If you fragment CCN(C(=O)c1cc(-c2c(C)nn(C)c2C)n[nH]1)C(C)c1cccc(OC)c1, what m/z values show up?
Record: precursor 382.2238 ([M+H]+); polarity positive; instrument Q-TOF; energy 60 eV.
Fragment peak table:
S (above 30% of base peak): [147.093 132.069 203.094 [C10H11N4O+] 131.062 148.089 [C8H10N3+] 146.085 106.066 77.039 [C6H5+]]
M (5-30%): [79.055 [C6H7+] 103.055 [C8H7+] 91.055 [C7H7+] 175.088 118.066 [C8H8N+] 104.050 105.070 [C8H9+] 123.093]
CCS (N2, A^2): 202.1
